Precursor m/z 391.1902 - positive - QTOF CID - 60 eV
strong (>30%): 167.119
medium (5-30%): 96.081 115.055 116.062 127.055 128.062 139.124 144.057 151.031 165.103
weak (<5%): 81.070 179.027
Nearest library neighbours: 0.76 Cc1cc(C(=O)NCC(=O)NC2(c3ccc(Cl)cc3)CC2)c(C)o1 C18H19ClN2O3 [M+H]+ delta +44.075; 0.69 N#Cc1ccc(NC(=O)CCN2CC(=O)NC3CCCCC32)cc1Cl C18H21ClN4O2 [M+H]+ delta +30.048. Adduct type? [M+H]+. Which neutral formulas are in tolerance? C20H27ClN4O2 (+1.7 ppm), C18H26N6O2S (-2.2 ppm), C11H31N6O5PS (+3.8 ppm), C17H27FN2O7 (+6.9 ppm); 101 CHNOPSFCl formulas within 10 ppm. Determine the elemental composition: C20H27ClN4O2. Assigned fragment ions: 167.119 C9H15N2O+, 128.062 C10H8+, 96.081 C6H10N+. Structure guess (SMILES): O=C(NCCN1CC2CCCCN2C1=O)C1CNCC1c1ccc(Cl)cc1. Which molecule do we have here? rac-(3R,4S)-4-(4-chlorophenyl)-N-(2-{3-oxo-octahydroimidazo[1,5-a]pyridin-2-yl}ethyl)pyrrolidine-3-carboxamide.
